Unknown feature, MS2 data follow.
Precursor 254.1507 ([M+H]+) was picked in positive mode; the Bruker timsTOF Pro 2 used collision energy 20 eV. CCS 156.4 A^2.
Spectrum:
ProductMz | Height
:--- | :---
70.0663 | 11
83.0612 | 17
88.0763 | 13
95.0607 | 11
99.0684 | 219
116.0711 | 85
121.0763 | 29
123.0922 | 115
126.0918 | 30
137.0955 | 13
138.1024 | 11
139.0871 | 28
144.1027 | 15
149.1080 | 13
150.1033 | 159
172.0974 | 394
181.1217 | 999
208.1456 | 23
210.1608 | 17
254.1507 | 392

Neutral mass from [M+H]+: 254.1507 - 1.0073 = 253.1434 Da.
Considering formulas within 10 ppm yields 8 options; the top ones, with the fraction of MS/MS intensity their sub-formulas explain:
C12H19N3O3 +3.1 ppm, 99%
C10H21F2N3S +3.9 ppm, 19%
C7H20ClN7O +6.5 ppm, 56%
For C12H19N3O3, m/z 172.0974 corresponds to C8H14NO3+; C7H20ClN7O offers no such fragment.
Taking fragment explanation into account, C12H19N3O3 ranks highest (+3.1 ppm; RDBE 5).
My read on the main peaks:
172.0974 C8H14NO3+, loss of C4H6N2
150.1033 C8H12N3+, loss of C4H8O3
123.0922 C7H11N2+, loss of C5H9NO3
116.0711 C5H10NO2+, loss of C7H10N2O
99.0684 C5H9NO+, loss of C7H11N2O2
Substructures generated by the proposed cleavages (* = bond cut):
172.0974 *C1(C)CN(C(C)C(=O)O)CCO1
123.0922 *CC(*)(C)c1cnn(C)c1
99.0684 *N1CCOC(*)(C)C1
These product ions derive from C1N(C(C)C(=O)O)CCOC1(C)c1cnn(C)c1, molecular formula C12H19N3O3.
